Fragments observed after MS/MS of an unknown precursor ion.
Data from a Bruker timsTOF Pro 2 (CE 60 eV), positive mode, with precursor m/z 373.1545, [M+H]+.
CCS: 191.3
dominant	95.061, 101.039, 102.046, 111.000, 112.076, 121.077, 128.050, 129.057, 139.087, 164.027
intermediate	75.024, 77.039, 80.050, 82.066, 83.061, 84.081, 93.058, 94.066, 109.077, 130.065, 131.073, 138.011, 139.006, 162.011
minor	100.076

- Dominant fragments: 139.087 C7H11N2O+; 121.077 C7H9N2+; 112.076 C6H10NO+; 111.000 C6H4Cl+; 95.061 C5H7N2+
- Any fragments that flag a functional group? 77.039 = phenyl
- Which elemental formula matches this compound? C18H21ClN6O
- Compound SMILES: Cc1cnn(CC2CN(Cc3cn(-c4ccc(Cl)cc4)nn3)CCO2)c1
